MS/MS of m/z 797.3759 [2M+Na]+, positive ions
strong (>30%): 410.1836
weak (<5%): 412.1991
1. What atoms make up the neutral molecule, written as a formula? C24H25N3O2
2. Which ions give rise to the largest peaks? 410.1836 C24H25N3NaO2+
3. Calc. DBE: 14
4. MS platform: Bruker timsTOF Pro 2
5. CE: 40 eV
6. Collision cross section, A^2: 284.7
